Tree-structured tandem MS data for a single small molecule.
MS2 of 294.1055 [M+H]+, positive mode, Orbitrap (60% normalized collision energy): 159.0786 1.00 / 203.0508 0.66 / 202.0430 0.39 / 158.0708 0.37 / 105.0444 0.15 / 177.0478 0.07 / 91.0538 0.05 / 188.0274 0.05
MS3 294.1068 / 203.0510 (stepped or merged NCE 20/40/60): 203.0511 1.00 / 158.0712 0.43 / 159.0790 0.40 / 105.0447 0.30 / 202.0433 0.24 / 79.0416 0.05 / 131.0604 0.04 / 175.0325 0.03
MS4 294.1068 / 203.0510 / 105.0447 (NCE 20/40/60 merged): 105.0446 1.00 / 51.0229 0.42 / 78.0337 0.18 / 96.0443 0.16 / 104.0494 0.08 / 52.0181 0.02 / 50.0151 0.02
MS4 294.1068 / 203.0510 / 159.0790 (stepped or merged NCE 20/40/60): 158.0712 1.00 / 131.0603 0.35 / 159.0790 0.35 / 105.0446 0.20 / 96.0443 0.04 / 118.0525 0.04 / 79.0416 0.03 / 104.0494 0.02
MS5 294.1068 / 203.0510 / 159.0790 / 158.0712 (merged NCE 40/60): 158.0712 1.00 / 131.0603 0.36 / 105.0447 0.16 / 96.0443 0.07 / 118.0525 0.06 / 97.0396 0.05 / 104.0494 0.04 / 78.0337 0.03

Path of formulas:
C17H16N3S+, minus C7H7 gives C10H9N3S+, minus CS gives C9H9N3+, minus H gives C9H8N3+
{"formula": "C17H15N3S", "smiles": "Cc1cc(SCc2ccccc2)nc(-c2cccnc2)n1"}
